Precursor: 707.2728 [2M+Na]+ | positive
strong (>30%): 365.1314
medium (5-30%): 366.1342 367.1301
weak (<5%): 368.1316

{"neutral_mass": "342.1413", "formula": "C16H23FN2O3S", "instrument": "Bruker timsTOF Pro 2", "collision_energy": "20/40/60 eV combined", "ccs": "260.1"}
